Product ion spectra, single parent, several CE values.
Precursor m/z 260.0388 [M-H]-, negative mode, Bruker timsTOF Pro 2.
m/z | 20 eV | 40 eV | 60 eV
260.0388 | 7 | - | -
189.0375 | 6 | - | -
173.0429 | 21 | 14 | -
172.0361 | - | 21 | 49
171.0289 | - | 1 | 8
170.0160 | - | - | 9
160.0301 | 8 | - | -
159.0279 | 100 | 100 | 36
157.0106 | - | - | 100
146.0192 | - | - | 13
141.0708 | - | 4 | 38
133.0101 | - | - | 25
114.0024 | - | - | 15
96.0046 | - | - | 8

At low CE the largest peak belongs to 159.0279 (C10H7S-); by high CE, 157.0106 (C10H5S-) is largest.
Q: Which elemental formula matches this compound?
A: C13H11NO3S
Q: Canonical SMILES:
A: O=C(O)CNC(=O)c1ccc(-c2ccccc2)s1
